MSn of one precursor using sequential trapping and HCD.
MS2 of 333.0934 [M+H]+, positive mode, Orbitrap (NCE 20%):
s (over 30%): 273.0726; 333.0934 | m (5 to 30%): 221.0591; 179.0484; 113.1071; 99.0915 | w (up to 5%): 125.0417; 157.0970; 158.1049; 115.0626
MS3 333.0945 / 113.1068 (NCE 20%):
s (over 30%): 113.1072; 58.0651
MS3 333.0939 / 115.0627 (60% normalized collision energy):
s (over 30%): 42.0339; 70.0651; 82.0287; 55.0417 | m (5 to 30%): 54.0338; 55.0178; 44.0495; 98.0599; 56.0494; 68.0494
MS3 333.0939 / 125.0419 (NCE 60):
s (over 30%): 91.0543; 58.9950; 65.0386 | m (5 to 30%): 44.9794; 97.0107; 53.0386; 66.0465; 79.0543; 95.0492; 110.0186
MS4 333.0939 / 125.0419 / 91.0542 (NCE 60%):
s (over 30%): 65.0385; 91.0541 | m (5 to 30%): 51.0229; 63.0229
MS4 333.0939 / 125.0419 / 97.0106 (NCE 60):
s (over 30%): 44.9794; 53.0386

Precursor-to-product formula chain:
C13H21N2O4S2+, minus C7H8O4S2 gives C6H13N2+
C13H21N2O4S2+, minus C8H12NO2S2 gives C5H9NO2+
formula: C13H20N2O4S2
smiles: Cc1cc(C)c(S(=O)(=O)N2CCN(CCC(=O)O)CC2)s1
